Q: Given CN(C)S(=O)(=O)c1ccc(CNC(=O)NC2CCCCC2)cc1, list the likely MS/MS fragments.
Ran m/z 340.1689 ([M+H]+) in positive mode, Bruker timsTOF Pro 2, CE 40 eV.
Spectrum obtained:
77.039 49
79.055 75
83.086 63
89.039 87
91.055 24
94.066 45
95.050 32
106.066 322
107.050 34
122.061 219
134.097 999
149.072 237
165.066 192
213.034 33
247.144 60
Collision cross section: 183.4
